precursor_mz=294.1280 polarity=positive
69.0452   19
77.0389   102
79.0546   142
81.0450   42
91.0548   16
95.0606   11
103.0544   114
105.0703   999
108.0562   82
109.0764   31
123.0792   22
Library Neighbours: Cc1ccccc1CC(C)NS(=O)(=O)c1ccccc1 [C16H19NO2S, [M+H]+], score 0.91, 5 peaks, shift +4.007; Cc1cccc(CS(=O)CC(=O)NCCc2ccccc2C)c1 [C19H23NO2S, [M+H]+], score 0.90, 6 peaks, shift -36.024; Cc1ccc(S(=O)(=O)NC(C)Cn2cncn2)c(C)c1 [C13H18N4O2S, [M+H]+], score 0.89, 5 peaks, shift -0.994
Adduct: [M+H]+
Formula: C14H19N3O2S
Fragments: 109.0764 C6H9N2+, 108.0562 C5H6N3+, 105.0703 C8H9+, 103.0544 C8H7+, 81.0450 C4H5N2+, 77.0389 C6H5+
Groups: sulfonamide, benzene ring, pyrazole
Smiles: Cc1ccc(C)c(S(=O)(=O)NC(C)Cn2cccn2)c1
Instrument: Bruker timsTOF Pro 2
Collision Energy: 40 eV
Ccs: 164.3
